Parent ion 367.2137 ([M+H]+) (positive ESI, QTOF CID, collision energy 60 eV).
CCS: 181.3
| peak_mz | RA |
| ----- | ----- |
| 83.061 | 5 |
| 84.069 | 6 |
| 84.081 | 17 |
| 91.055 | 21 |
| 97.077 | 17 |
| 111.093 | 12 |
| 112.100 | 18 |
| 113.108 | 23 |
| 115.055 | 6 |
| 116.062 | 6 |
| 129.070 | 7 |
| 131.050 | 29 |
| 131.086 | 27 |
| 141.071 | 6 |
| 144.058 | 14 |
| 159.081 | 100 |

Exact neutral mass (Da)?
366.2056
Identify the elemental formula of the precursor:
C21H27N4O2+
What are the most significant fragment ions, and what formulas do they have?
159.081 C11H11O+; 131.086 C10H11+; 131.050 C9H7O+; 113.108 C6H13N2+; 91.055 C7H7+
Looking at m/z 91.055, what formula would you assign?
C7H7+
m/z 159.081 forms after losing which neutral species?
C10H16N4O
Formula:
C21H26N4O2
Total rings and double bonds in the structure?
11
Functional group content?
amide; tertiary amine; benzene ring; piperazine; furan; imidazole
What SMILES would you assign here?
[nH]1ccnc1C1CN(C(=O)Cc2c(CC)oc3ccccc23)CCN1CC
